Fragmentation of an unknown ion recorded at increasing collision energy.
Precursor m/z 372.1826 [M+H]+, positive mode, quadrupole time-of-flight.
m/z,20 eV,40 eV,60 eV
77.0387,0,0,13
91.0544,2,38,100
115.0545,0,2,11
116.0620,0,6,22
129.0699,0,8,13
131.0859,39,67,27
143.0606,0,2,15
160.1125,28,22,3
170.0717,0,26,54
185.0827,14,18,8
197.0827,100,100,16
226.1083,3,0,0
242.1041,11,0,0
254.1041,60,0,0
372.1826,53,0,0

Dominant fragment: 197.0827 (C11H9N4+) at low energy, 91.0544 (C7H7+) at high energy.
1. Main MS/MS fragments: 254.1041 C13H12N5O+; 242.1041 C12H12N5O+; 197.0827 C11H9N4+; 185.0827 C10H9N4+; 170.0717 C10H8N3+; 160.1125 C11H14N+; 143.0606 C9H7N2+; 131.0859 C10H11+
2. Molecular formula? C22H21N5O
3. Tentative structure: N#Cc1cnn(-c2ccccc2)c1NC(=O)CN1CCC1Cc1ccccc1
